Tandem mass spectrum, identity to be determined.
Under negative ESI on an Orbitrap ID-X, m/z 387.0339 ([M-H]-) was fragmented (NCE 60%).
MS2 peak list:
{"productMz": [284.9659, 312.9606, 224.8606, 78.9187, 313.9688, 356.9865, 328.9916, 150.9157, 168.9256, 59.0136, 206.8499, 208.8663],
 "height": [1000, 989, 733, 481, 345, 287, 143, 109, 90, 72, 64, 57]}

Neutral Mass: 388.0423
Formula: C18H17BrN2O3
Rdbe: 11
Groups: methoxy; aniline nitrogen; benzene ring; pyridine; aryl bromide
Name: SGC-GAK-1
Smiles: COc1cc(Nc2ccnc3ccc(Br)cc23)cc(OC)c1OC
